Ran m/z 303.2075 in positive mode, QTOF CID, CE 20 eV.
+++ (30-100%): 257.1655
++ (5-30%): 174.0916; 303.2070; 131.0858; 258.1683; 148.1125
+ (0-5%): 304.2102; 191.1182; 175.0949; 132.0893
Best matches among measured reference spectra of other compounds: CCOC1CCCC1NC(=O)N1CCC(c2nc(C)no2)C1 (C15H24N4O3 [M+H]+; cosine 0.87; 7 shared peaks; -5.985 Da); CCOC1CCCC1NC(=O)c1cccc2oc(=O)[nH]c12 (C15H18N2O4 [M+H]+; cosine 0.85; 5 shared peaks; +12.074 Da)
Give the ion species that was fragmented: [M+H]+
Formula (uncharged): C18H26N2O2
Write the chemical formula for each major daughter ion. 257.1655 C16H21N2O+; 174.0916 C11H12NO+; 131.0858 C10H11+
Molecular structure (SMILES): CCOC1CCCC1NC(=O)N1Cc2ccccc2CC1C
